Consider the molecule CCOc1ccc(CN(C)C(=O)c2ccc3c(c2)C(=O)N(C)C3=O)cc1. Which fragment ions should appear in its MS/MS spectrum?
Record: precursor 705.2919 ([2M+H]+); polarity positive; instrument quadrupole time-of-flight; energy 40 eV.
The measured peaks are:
| M/Z | Relative intensity |
| :--- | :--- |
| 107.050 | 0.10 |
| 135.081 | 1.00 |
| 188.035 | 0.11 |
| 231.077 | 0.08 |
| 353.149 | 0.02 |
Ion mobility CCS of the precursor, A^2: 263.1
